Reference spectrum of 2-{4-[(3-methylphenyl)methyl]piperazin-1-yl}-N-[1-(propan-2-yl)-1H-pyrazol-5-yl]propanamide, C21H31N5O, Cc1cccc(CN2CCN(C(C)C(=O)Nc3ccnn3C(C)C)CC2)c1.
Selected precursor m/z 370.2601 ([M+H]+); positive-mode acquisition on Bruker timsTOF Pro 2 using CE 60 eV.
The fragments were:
tall (above 30% of base peak): 105.071 [C8H9+]. medium (5-30%): 79.054 [C6H7+],77.039 [C6H5+],84.081 [C5H10N+],103.055 [C8H7+]. short (below 5%): 113.108 [C6H13N2+],97.077 [C5H9N2+],112.100 [C6H12N2+].
CCS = 191.1
